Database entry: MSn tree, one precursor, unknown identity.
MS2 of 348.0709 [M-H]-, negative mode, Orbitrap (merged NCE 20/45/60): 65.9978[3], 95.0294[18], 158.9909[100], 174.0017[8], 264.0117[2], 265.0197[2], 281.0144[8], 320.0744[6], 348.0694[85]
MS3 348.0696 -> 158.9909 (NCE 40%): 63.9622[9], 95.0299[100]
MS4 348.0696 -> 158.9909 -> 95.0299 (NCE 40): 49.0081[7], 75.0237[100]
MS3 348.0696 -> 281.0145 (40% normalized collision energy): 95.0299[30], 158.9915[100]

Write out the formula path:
C17H15FNO4S- -(C2H8FO)-> C15H7NO3S-
- What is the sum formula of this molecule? C17H16FNO4S
- Compound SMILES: Fc1ccc(S(=O)(=O)Nc2ccc3c(c2)OC2(CCCC2)O3)cc1
